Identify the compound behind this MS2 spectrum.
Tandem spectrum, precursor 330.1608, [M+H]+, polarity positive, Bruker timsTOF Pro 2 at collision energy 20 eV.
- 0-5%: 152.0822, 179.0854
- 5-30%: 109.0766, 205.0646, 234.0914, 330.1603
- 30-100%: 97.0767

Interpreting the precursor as [M+H]+ gives M = 330.1608 - 1.0073, i.e. 329.1535 Da.
Mass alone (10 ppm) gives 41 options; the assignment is C13H23N5O3S, error +4.1 ppm, RDBE 5.
Peak-by-peak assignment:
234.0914 C8H16N3O3S+, loss of C5H8N2
205.0646 C7H13N2O3S+, loss of C6H11N3
179.0854 C6H15N2O2S+, loss of C7H9N3O
109.0766 C6H9N2+, loss of C7H15N3O3S
97.0767 C5H9N2+, loss of C8H15N3O3S
Confirmed: Cc1c(CNC(=O)N2CCCN(S(C)(=O)=O)CC2)cnn1C (C13H23N5O3S).
